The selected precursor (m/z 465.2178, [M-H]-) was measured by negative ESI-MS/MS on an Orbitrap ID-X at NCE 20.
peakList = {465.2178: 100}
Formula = C22H34N4O5S
Rdbe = 8
